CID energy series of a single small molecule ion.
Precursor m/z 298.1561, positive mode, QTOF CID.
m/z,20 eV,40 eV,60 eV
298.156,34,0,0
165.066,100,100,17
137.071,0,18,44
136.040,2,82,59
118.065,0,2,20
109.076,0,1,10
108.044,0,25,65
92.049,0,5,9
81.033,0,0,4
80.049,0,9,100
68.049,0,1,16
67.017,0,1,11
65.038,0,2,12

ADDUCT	[M+H]+
FRAGMENTS	165.066 C8H9N2O2+; 137.071 C7H9N2O+; 136.040 C7H6NO2+; 118.065 C8H8N+; 109.076 C6H9N2+; 108.044 C6H6NO+; 68.049 C4H6N+; 67.017 C4H3O+
FORMULA	C17H19N3O2
NAME	2,5,6-trimethyl-4-(3-methyl-2,3-dihydro-1H-indole-1-carbonyl)-2,3-dihydropyridazin-3-one
SMILES	c1cccc2c1C(C)CN2C(=O)c1c(C)c(C)nn(C)c1=O
